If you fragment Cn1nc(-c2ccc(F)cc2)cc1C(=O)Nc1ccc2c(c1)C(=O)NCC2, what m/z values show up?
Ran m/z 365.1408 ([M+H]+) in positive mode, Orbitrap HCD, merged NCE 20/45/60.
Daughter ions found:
109.045:5 118.065:4 132.044:18 134.040:11 136.056:6 146.060:8 150.071:3 161.071:9 177.082:76 189.066:9 203.061:24 365.140:100
